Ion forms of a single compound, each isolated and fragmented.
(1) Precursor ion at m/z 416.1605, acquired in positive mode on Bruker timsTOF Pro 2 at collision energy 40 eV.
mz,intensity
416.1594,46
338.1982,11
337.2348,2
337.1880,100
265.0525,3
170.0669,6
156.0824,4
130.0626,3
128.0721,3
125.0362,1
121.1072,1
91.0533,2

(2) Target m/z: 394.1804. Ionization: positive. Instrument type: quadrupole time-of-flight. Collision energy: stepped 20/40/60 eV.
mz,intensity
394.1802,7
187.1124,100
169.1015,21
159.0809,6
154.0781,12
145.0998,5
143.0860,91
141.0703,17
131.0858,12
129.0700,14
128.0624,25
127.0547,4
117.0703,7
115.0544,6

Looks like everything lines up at 393.1713 from 416.1605 as [M+Na]+, 393.1731 from 394.1804 as [M+H]+ neutral.
formula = C19H27N3O4S
fragments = from the [M+H]+ precursor, 187.1124 C13H15O+, 169.1015 C13H13+, 143.0860 C11H11+, 141.0703 C11H9+, 128.0624 C10H8+
smiles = NS(=O)(=O)N1CCC(C(=O)NC2c3ccccc3CC23CCOCC3)CC1
name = N-{1,3-dihydrospiro[indene-2,4'-oxan]-3-yl}-1-sulfamoylpiperidine-4-carboxamide
